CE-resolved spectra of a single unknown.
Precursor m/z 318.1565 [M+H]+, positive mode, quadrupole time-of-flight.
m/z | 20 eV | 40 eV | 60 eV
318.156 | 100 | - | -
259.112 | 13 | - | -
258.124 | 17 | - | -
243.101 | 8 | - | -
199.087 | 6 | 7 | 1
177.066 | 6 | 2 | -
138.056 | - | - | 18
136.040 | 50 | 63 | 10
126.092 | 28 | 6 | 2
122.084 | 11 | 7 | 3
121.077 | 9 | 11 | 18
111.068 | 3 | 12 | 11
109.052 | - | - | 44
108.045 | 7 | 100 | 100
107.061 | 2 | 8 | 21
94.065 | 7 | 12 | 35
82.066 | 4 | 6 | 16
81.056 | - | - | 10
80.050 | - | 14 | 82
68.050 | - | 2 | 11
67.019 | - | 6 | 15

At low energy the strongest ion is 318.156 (C15H20N5O3+), but at high energy 108.045 (C6H6NO+) outgrows it.
{"fragments": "138.056 C7H8NO2+, 136.040 C7H6NO2+, 122.084 C7H10N2+, 121.077 C7H9N2+, 108.045 C6H6NO+, 107.061 C6H7N2+, 94.065 C6H8N+, 82.066 C5H8N+", "formula": "C15H19N5O3", "smiles": "COC1CN(C(=O)c2cc(C)nc(O)c2)CC1c1cn(C)nn1"}
